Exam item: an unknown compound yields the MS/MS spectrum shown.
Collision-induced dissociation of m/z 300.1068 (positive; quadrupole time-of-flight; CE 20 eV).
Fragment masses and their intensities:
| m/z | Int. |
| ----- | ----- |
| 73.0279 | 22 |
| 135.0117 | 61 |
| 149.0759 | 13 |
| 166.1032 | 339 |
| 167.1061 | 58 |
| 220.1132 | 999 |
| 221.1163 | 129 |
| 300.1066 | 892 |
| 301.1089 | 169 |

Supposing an [M+H]+ ion, M works out to 300.1068 - 1.0073 = 299.0995 Da.
34 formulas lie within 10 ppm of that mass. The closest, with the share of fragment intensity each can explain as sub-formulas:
C14H18FNO3S +1.3 ppm, 91%
C11H19F2NO4S -2.5 ppm, 90%
C8H19FN5O2PS +4.7 ppm, 91%
C7H15F2N7O2S +6.4 ppm, 91%
Equal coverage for C14H18FNO3S and C7H15F2N7O2S in the MS/MS; the formula we report is C14H18FNO3S (+1.3 ppm, RDBE 6).
My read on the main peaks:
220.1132 C13H15FNO+, loss of CH4O2S
166.1032 C10H13FN+, loss of C4H6O3S
135.0117 C4H7O3S+, loss of C10H12FN
The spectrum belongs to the C14H18FNO3S compound CS(=O)(=O)CCC(=O)N1CCC(c2cccc(F)c2)C1.
